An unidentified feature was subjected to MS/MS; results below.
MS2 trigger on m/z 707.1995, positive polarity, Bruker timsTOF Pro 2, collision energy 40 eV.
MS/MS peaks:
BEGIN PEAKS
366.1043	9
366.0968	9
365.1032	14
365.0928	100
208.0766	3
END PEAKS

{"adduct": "[2M+Na]+", "neutral_mass": "342.1050", "formula": "C15H19FN2O4S", "smiles": "C(C)(NC(=O)Cc1ccccc1F)C(=O)N1CCS(=O)(=O)CC1"}
